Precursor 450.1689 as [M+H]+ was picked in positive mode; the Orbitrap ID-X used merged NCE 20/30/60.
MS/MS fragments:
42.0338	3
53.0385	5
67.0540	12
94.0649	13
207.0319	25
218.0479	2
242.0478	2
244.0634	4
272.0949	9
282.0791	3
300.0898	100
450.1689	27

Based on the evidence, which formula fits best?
C24H24ClN5O2
Please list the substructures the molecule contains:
amide; benzene ring; piperidine; aryl chloride
Putative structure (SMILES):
c1cc(-c2ccc(N3CCCC(C(=O)Nc4ccc(NC(C)=O)cc4)C3)nn2)ccc1Cl
